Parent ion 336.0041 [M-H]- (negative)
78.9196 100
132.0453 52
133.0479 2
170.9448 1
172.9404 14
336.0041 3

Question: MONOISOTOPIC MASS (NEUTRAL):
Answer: 337.0114
Question: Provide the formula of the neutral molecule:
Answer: C15H13BrFNO2
Question: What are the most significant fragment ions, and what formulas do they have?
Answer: 172.9404 C6H3BrF-, 132.0453 C8H6NO-, 78.9196 Br-
Question: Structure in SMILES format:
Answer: O=C(Nc1ccc(CCO)cc1)c1c(F)cccc1Br
Question: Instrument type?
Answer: Bruker timsTOF Pro 2
Question: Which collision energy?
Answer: 20/40/60 eV combined
Question: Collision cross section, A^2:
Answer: 171.3
